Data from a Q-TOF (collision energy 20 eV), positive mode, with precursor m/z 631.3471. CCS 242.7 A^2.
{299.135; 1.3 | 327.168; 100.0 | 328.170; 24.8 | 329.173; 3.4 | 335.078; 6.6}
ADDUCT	[2M+Na]+
FORMULA	C17H24N2O3
FRAGMENTS	327.168 C17H24N2NaO3+
